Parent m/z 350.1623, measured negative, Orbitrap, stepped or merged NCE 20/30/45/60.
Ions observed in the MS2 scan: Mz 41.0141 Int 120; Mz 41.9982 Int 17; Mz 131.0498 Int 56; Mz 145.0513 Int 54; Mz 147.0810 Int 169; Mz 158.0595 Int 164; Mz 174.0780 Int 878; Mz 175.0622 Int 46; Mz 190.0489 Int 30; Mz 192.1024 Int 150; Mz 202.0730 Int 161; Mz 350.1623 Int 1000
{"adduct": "[M-H]-", "formula": "C19H21N5O2", "smiles": "CC(O)(CCc1ccccc1)C(=O)NCc1nc(-c2ccccn2)n[nH]1"}
